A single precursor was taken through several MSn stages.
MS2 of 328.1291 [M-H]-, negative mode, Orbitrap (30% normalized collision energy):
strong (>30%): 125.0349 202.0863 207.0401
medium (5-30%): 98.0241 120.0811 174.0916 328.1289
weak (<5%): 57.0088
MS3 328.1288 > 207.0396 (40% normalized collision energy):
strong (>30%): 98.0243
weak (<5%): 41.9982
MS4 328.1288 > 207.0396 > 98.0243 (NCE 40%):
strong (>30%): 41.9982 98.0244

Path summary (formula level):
C17H18N3O4- -(C8H11N)-> C9H7N2O4- -(C5H3NO2)-> C4H4NO2-
Formula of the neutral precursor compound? C17H19N3O4
Identify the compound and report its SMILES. C(=O)(CCC(=O)Nc1ccc(C)cc1C)NNC(=O)c1ccco1
